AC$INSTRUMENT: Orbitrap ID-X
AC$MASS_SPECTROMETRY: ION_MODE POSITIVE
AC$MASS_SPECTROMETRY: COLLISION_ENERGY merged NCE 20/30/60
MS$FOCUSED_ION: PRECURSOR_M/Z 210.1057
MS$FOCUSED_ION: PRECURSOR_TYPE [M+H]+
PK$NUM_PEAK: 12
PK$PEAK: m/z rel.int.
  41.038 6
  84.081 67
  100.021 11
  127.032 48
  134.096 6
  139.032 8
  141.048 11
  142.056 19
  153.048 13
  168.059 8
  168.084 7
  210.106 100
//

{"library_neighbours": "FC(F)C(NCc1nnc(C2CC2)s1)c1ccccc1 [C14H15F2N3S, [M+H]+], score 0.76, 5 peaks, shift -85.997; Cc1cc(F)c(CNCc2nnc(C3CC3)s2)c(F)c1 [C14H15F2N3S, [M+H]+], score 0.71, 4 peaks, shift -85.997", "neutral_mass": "209.0987", "formula": "C10H15N3S", "class": "Azepines", "name": "Talipexole", "smiles": "C1Cc2sc(N)nc2CCN1CC=C"}
